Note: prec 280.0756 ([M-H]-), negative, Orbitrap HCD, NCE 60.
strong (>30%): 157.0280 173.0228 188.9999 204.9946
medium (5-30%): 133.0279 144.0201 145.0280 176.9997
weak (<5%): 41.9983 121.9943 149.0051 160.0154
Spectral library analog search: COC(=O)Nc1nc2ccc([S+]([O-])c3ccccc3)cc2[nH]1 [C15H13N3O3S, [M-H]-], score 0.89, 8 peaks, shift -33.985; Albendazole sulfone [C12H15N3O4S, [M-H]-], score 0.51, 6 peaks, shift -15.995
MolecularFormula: C12H15N3O3S
What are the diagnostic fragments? 41.9983 = cyanate
Compound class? Benzimidazoles
Name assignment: Ricobendazole
Identify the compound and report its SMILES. CCC[S+]([O-])c1ccc2nc(NC(=O)OC)[nH]c2c1
Found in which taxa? Penicillium solitum
